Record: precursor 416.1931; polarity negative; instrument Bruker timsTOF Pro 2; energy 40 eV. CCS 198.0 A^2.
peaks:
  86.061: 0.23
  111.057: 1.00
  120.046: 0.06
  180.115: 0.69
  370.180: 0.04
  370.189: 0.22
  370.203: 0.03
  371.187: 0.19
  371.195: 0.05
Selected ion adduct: [M+HCOO]-. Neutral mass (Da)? 371.1957. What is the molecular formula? C19H25N5O3. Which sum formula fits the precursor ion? C20H26N5O5-. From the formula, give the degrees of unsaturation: 10. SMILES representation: CC(C)c1nc(C2CCCN2C(=O)NCCNC(=O)c2ccccc2)no1. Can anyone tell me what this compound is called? N-[2-({2-[5-(propan-2-yl)-1,2,4-oxadiazol-3-yl]pyrrolidine-1-carbonyl}amino)ethyl]benzamide.
